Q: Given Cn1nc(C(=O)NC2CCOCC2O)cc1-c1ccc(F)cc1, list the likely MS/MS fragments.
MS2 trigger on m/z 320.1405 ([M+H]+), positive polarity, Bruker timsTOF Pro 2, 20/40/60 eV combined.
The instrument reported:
strong (>30%): 203.062 [C11H8FN2O+] 134.041
medium (5-30%): 320.141 [C16H19FN3O3+] 302.131 [C16H17FN3O2+] 202.078 [C11H9FN3+]
weak (<5%): 83.050 [C5H7O+] 107.030 220.089 [C11H11FN3O+] 100.076 [C5H10NO+]
